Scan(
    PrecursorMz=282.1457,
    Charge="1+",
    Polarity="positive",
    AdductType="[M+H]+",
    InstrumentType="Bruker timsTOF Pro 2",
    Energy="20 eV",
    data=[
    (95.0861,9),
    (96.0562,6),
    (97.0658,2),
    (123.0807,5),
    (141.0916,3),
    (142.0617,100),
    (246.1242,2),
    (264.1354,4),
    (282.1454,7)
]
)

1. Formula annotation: C13H19N3O4
2. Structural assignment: O=C(O)Cn1ccc(NC(=O)CCC2CCOCC2)n1
